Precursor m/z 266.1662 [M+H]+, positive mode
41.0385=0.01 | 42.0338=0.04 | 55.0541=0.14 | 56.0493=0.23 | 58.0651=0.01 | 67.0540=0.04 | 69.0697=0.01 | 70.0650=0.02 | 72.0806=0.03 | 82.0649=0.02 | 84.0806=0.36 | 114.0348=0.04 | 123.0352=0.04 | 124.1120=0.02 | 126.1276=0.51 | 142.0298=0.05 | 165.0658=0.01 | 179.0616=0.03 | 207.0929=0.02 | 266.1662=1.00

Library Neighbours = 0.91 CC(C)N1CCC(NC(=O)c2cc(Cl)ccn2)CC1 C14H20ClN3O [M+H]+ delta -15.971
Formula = C14H20FN3O
Fragments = 126.1276 C8H16N+; 123.0352 C6H4FN2+; 84.0806 C5H10N+; 67.0540 C5H7+; 56.0493 C3H6N+; 55.0541 C4H7+; 42.0338 C2H4N+
Smiles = CC(C)N1CCC(NC(=O)c2ccc(F)cn2)CC1
Instrument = Orbitrap ID-X, MSn scans merged into one pseudo-MS2
Collision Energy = stepped or merged NCE 20/40/45/60
